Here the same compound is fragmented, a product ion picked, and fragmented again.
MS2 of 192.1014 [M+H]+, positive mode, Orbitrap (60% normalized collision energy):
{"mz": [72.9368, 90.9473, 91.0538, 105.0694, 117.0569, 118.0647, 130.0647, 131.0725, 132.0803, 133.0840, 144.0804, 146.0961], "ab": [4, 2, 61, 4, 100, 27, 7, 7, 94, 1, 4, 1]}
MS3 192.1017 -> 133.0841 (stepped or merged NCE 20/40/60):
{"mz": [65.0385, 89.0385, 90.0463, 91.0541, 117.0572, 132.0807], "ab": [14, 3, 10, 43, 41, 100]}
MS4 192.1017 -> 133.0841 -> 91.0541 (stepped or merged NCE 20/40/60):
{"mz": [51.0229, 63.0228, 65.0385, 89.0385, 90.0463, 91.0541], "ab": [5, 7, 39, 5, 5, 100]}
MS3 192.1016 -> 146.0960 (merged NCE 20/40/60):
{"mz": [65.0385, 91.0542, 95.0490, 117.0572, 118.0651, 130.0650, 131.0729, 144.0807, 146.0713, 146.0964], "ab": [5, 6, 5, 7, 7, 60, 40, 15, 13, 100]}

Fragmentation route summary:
C11H14NO2+ -(CH2O2)-> C10H12N+
{"formula": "C11H13NO2", "smiles": "CN1CC(CC(=O)O)c2ccccc21"}
